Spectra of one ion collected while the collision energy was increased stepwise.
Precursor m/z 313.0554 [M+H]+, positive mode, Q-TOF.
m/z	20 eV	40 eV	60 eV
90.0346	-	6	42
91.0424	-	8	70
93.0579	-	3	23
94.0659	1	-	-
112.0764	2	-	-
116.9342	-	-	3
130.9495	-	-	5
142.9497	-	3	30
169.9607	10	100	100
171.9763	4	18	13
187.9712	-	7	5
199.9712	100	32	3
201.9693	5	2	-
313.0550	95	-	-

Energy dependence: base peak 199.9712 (C7H7BrNO+) at low CE -> 169.9607 (C6H5BrN+) at high CE.
Fragments	199.9712 C7H7BrNO+, 171.9763 C6H7BrN+, 169.9607 C6H5BrN+, 93.0579 C6H7N+, 91.0424 C6H5N+, 90.0346 C6H4N+
Formula	C13H17BrN2O2
Smiles	COc1ncc(Br)cc1CN1CC2C(CO)C2C1
Name	[(1R,5S,6R)-3-[(5-bromo-2-methoxypyridin-3-yl)methyl]-3-azabicyclo[3.1.0]hexan-6-yl]methanol
